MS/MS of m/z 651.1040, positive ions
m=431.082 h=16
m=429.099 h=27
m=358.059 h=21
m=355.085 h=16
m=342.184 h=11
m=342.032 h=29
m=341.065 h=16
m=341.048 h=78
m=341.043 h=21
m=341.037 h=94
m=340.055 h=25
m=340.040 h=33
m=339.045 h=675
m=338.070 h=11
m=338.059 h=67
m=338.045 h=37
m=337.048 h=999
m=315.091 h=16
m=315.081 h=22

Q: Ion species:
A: [2M+Na]+
Q: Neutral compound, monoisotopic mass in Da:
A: 314.0589
Q: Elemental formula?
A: C14H16Cl2N2O2
Q: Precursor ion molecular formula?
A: C28H32Cl4N4NaO4+
Q: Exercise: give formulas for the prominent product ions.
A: 337.048 C14H16Cl2N2NaO2+
Q: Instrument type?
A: Bruker timsTOF Pro 2
Q: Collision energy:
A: 20 eV
Q: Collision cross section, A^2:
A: 234.6
